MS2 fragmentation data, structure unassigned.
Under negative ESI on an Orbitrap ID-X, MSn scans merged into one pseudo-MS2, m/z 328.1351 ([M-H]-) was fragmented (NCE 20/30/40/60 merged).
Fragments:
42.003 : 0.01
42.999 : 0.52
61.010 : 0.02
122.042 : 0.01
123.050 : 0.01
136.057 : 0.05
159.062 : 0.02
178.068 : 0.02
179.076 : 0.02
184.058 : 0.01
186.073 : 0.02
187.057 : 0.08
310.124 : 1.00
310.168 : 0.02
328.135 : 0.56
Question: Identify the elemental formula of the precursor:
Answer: C17H19BNO5-
Question: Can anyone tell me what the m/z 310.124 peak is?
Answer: C17H17BNO4-
Question: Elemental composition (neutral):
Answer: C17H20BNO5
Question: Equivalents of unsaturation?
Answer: 9
Question: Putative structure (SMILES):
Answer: O=C(NC(Cc1coc2ccccc12)B(O)O)C1CC2CCC1O2
